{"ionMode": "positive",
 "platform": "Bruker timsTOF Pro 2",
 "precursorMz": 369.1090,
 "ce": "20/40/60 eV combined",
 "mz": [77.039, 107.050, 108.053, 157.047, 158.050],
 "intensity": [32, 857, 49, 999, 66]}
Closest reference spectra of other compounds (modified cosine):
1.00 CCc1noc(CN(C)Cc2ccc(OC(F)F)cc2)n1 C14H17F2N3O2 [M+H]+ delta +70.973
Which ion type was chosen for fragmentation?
[M+H]+
Which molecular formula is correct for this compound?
C17H18F2N2O3S
The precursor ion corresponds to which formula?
C17H19F2N2O3S+
Putative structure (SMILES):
NS(=O)(=O)c1ccc2c(c1)N(Cc1ccc(OC(F)F)cc1)CCC2
